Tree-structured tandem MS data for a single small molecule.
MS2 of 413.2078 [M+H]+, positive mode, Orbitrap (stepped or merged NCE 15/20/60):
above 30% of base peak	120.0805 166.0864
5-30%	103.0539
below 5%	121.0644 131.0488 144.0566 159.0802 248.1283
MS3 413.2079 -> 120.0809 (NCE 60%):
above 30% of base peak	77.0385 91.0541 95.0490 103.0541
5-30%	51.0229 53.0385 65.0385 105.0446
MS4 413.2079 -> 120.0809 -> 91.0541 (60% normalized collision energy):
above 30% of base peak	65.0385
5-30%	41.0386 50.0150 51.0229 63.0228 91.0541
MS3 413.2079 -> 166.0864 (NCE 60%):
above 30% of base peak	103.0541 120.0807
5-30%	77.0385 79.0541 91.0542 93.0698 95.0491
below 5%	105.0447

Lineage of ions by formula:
C23H29N2O5+ -(C15H19NO5)-> C8H10N+ -(CH3N)-> C7H7+
C23H29N2O5+ -(C14H17NO3)-> C9H12NO2+
1. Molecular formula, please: C23H28N2O5
2. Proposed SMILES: COc1ccc(C2(CNC(=O)NC(Cc3ccccc3)C(=O)O)CCOCC2)cc1
